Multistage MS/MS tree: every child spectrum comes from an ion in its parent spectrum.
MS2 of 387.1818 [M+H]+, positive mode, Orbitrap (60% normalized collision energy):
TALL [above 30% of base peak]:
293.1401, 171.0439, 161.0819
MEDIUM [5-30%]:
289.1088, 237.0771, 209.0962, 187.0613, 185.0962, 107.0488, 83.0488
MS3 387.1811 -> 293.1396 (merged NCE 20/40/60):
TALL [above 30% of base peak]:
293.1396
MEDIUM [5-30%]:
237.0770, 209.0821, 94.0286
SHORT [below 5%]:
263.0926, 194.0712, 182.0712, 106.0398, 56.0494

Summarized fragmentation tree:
C23H23N4O2+ -(C6H6O)-> C17H17N4O+
FORMULA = C23H22N4O2
SMILES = c12nc(-c3ccccc3)nn1C(c1cccc(O)c1)C1=C(CC(C)(C)CC1=O)N2
